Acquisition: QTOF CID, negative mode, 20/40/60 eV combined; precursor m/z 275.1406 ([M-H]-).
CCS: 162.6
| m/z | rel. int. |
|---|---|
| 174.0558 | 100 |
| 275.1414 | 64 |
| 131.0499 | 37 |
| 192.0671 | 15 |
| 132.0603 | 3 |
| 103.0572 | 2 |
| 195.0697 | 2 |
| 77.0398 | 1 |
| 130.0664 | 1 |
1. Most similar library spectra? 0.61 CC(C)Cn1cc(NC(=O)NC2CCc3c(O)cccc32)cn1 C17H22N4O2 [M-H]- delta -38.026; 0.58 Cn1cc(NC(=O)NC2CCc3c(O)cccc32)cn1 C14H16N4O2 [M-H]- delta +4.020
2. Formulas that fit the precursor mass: C15H20N2O3 (+1.8 ppm), C10H20F4N2O2 (+6.5 ppm), C13H17FN6 (-7.2 ppm), C8H17FN8O2 (+7.3 ppm), C15H20F4 (-8.1 ppm); 13 CHNOPSFCl formulas within 10 ppm
3. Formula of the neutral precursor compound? C15H20N2O3
4. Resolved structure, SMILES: CC1CN(C(=O)CCc2ccccc2C(N)=O)CCO1
